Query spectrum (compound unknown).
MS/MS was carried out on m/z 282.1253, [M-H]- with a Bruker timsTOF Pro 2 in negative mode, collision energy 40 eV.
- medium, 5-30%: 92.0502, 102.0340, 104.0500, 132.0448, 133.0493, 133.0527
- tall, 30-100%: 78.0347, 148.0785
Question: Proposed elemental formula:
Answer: C16H17N3O2
Question: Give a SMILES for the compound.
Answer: CC(=O)Nc1ccc(CC(=O)NCc2ccncc2)cc1
